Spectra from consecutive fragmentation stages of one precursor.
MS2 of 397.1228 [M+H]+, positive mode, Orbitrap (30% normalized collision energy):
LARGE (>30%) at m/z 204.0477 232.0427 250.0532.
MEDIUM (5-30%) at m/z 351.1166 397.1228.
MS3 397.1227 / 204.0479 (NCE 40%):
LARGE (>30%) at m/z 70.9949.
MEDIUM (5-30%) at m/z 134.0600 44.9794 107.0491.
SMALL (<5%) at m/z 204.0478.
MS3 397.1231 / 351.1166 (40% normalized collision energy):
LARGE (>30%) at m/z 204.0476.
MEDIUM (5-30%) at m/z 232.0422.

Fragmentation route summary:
C21H21N2O4S+, minus C10H11NO3 gives C11H10NOS+
C21H21N2O4S+, minus CH2O2 gives C20H19N2O2S+
- Based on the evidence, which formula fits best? C21H20N2O4S
- Enter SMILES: COc1ccccc1-c1nc(CC(=O)NC(Cc2ccccc2)C(=O)O)cs1
